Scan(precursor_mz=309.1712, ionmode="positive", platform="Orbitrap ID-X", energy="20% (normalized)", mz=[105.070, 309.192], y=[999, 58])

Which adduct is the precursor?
[M+H]+
Which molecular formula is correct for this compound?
C18H20N4O
Annotation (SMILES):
Cc1ccc(CNC(=O)c2cc(C(C)C)n3nccc3n2)cc1
Which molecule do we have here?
N-[(4-METHYLPHENYL)METHYL]-7-(PROPAN-2-YL)PYRAZOLO[1,5-A]PYRIMIDINE-5-CARBOXAMIDE
